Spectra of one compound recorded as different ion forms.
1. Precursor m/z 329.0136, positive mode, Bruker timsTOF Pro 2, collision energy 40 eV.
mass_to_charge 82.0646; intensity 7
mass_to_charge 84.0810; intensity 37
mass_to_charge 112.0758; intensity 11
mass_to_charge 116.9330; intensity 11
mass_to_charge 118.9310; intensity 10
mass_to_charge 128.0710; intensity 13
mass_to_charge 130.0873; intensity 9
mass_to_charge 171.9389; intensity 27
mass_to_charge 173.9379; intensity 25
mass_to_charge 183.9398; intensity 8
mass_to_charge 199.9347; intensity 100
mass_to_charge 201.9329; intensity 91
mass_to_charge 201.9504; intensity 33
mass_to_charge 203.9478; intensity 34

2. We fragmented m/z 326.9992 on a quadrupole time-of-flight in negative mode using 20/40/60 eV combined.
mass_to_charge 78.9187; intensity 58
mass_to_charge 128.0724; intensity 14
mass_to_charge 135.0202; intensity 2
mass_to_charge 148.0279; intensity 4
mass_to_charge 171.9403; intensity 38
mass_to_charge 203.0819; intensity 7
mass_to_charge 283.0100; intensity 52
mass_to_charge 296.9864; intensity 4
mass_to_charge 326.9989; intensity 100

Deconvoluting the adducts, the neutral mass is 328.0063 from 329.0136 as [M+H]+; 328.0065 from 326.9992 as [M-H]-.
FORMULA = C12H13BrN2O4
FRAGMENTS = from the [M+H]+ precursor, 201.9504 C6H5BrNO2+, 199.9347 C6H3BrNO2+, 171.9389 C5H3BrNO+, 128.0710 C6H10NO2+, 84.0810 C5H10N+
SMILES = O=c1[nH]cc(C(=O)N2CCC(C)(C(=O)O)C2)cc1Br
NAME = 1-(5-bromo-6-oxo-1,6-dihydropyridine-3-carbonyl)-3-methylpyrrolidine-3-carboxylic acid
